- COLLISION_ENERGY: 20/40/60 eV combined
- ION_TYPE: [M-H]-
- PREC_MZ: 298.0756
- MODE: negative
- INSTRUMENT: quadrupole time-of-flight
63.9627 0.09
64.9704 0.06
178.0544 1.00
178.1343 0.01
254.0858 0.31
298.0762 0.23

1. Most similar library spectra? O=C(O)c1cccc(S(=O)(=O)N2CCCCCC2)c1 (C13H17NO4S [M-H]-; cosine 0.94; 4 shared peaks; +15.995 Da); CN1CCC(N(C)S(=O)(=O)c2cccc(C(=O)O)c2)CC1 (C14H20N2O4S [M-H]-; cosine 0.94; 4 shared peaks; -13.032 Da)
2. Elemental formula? C13H17NO5S
3. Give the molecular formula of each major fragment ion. 254.0858 C12H16NO3S-, 178.0544 C6H12NO3S-, 63.9627 O2S-
4. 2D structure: CCC1CN(S(=O)(=O)c2cccc(C(=O)O)c2)CCO1
